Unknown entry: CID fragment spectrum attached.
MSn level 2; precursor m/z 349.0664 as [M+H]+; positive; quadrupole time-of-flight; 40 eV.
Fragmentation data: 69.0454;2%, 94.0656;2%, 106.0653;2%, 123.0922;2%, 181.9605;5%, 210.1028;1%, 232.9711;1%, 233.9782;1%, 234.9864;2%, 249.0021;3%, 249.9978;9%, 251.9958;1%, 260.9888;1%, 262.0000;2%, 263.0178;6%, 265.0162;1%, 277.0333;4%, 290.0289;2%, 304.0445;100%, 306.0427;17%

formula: C15H17BrN4O
groups: amide; aniline nitrogen; benzene ring; pyrimidine; aryl bromide
name: (2R)-2-{[2-(4-bromophenyl)pyrimidin-4-yl]amino}-3-methylbutanamide
smiles: CC(C)C(Nc1ccnc(-c2ccc(Br)cc2)n1)C(N)=O
